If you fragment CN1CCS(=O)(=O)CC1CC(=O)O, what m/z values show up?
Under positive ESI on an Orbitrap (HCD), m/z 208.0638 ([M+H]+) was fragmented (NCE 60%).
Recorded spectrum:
42.034 100 C2H4N+
82.065 83 C5H8N+
148.042 74 C5H10NO2S+
84.080 33 C5H10N+
83.073 30 C5H9N+
120.011 23 C3H6NO2S+
72.044 16 C3H6NO+
77.005 11 C2H5OS+
70.065 9 C4H8N+
86.060 8 C4H8NO+
56.049 8 C3H6N+
44.049 5 C2H6N+
69.057 3 C4H7N+
58.065 3 C3H8N+
55.054 3 C4H7+
55.041 3 C3H5N+
67.041 2 C4H5N+
